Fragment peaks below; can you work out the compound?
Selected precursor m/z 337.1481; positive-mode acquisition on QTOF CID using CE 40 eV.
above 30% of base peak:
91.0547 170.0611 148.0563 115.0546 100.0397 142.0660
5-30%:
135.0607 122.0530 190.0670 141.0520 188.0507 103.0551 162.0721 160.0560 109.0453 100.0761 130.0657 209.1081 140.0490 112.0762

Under [M+H]+, neutral M equals 337.1481 - 1.0073 = 336.1408 Da.
52 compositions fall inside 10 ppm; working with C16H18F2N4O2 (+3.1 ppm; RDBE 9).
My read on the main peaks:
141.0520 C8H7F2+, loss of C8H12N4O2
109.0453 C7H6F+, loss of C9H13FN4O2
100.0761 C5H10NO+, loss of C11H9F2N3O
100.0397 C4H6NO2+, loss of C12H13F2N3
91.0547 C7H7+, loss of C9H12F2N4O2
Solution: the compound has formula C16H18F2N4O2 and SMILES COC1CCN(C(=O)c2cn(CC(F)(F)c3ccccc3)nn2)C1.
